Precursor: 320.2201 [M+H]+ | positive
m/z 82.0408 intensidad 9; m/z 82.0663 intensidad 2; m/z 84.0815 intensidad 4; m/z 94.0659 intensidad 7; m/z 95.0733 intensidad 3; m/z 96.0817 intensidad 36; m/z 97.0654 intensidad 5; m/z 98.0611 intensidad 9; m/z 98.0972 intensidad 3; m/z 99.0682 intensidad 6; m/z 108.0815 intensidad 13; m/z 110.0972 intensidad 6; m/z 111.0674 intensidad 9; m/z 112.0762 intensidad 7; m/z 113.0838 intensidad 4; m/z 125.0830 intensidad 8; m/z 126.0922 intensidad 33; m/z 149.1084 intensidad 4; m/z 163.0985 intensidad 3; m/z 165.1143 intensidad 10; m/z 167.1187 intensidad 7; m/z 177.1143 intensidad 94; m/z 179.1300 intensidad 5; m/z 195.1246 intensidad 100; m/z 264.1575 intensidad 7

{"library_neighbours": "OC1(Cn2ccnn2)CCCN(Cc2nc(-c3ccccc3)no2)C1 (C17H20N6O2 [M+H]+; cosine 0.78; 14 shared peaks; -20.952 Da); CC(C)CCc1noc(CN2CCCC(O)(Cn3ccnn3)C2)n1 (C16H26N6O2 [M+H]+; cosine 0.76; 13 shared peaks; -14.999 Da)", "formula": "C15H25N7O", "precursor_ion": "C15H26N7O+", "fragments": "195.1246 C9H15N4O+; 177.1143 C9H13N4+; 165.1143 C8H13N4+; 126.0922 C7H12NO+; 111.0674 C4H7N4+; 108.0815 C7H10N+; 96.0817 C6H10N+; 82.0408 C3H4N3+", "smiles": "CC(C)(C)n1ncnc1CN1CCCC(O)(Cn2ccnn2)C1", "instrument": "Bruker timsTOF Pro 2", "collision_energy": "40 eV", "ccs": "172.2"}
